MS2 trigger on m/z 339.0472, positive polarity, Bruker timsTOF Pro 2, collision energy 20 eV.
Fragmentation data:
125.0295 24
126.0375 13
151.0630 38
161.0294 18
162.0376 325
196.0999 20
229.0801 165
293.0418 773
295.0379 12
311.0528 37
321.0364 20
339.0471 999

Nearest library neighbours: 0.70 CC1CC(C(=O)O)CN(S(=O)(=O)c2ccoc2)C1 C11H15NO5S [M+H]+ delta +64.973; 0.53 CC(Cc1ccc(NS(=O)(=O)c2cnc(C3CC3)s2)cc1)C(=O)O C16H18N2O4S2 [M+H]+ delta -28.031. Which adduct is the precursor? [M+H]+. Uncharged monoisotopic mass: 338.0395. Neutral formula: C14H14N2O4S2. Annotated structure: O=C(O)Cc1cccc(NS(=O)(=O)c2cnc(C3CC3)s2)c1.
